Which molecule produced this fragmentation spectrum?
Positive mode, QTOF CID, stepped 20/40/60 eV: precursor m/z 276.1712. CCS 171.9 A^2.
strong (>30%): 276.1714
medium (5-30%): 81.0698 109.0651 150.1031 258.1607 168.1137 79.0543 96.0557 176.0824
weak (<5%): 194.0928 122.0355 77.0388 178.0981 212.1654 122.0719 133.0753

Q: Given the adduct [M+H]+, what is the neutral mass? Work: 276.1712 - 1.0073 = 275.1639 Da.
Accurate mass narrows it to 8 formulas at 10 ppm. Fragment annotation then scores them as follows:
C8H21N9S -0.5 ppm, 49%
C15H21N3O2 +2.0 ppm, 98%
C12H22FN3O3 -2.2 ppm, 56%
C10H22ClN7 +5.1 ppm, 42%
C8H18FN9O +7.6 ppm, 78%
Fragments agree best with C15H21N3O2, which has 7 rings plus double bonds and a +2.0 ppm error.
With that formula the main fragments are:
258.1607 C15H20N3O+, loss of water (H2O)
168.1137 C8H14N3O+, loss of C7H8O
150.1031 C8H12N3+, loss of C7H10O2
109.0651 C7H9O+, loss of C8H13N3O
81.0698 C6H9+, loss of C9H13N3O2
Substructures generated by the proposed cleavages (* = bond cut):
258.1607 *CCCC(C*)c1cc(NC(=O)C2C3CCCC32)n[nH]1
168.1137 *Nc1cc(C2CCCOC2)[nH]n1
109.0651 *C(=O)C1C2CCCC21
81.0698 *C1C2CCCC12
Match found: C15H21N3O2 / O=C(Nc1cc(C2CCCOC2)[nH]n1)C1C2CCCC21
